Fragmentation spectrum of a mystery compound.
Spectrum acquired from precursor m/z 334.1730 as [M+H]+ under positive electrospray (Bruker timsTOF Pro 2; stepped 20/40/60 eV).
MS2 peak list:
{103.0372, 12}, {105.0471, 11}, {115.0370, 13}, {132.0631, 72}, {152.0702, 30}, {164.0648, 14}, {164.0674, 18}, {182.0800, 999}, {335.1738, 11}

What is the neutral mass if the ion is [M+H]+? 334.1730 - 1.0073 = 333.1657 Da.
Mass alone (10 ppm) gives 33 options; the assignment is C15H22F3N3O2, error -2.1 ppm, RDBE 5.
MS2 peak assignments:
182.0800 C7H11F3NO+, loss of C8H12N2O
132.0631 C6H8F2N+, loss of C9H15FN2O2
Give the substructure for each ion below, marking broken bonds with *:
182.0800 *CN1CCC(O)(C(F)(F)F)CC1
Conclusion: 1-{[(2S,3R)-2-(1-methyl-1H-pyrazol-4-yl)oxolan-3-yl]methyl}-4-(trifluoromethyl)piperidin-4-ol, C15H22F3N3O2, Cn1cc(C2OCCC2CN2CCC(O)(C(F)(F)F)CC2)cn1.
